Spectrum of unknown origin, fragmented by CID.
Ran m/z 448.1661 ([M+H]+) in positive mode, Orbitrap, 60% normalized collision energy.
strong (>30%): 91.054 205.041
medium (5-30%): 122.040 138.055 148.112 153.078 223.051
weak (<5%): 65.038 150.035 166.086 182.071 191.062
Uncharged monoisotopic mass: 447.1594
Report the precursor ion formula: C25H23FN3O4+
Peak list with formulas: 205.041 C10H6FN2O2+, 138.055 C7H8NO2+, 91.054 C7H7+
m/z 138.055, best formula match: C7H8NO2+
Going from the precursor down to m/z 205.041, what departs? C15H17NO2
List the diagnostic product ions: 91.054 = benzyl/tropylium
What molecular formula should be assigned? C25H22FN3O4
Rings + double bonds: 16
What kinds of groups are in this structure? amide; methoxy; benzene ring; pyrazole; aryl fluoride
What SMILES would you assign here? COc1ccc(OC)c(NC(=O)c2nn(-c3ccc(F)cc3)cc2OCc2ccccc2)c1
